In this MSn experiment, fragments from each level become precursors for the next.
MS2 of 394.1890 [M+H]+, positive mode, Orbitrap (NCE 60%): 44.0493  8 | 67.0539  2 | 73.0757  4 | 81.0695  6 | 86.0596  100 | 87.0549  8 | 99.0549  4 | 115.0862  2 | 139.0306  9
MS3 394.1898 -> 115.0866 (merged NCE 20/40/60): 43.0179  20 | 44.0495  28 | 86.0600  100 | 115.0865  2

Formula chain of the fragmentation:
C20H29ClN3O3+ -(C15H18ClNO2)-> C5H11N2O+
FORMULA	C20H28ClN3O3
SMILES	CC(=O)N1CCN(C(=O)NCCc2ccc(Cl)cc2)CCC12CCOCC2
